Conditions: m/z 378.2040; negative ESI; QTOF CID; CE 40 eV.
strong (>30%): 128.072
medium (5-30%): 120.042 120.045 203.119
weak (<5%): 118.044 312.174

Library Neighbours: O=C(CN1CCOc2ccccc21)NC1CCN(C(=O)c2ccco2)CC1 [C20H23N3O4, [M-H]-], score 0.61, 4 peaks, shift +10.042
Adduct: [M+HCOO]-
Candidate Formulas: C18H27N3O3 (+1.7 ppm), C13H28ClN7O (+4.2 ppm), C18H27F4N (-6.5 ppm), C18H30ClF2N (+6.9 ppm), C15H28F5NO (-9.9 ppm); 18 CHNOPSFCl formulas within 10 ppm
Formula: C18H27N3O3
Groups: amide, alcohol, urea, benzene ring, piperidine
Smiles: CC(C)C(CO)NC(=O)NC1CCN(C(=O)c2ccccc2)CC1
